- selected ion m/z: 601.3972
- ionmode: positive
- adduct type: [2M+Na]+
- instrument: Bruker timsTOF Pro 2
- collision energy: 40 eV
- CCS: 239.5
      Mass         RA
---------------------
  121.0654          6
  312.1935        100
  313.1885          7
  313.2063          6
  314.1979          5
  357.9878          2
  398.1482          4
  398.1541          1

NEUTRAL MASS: 289.2042
FORMULA: C18H27NO2
PRECURSOR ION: C36H54N2NaO4+
SMILES: Cc1cc(C)c(C(=O)NCCC2CCOC(C)C2)c(C)c1
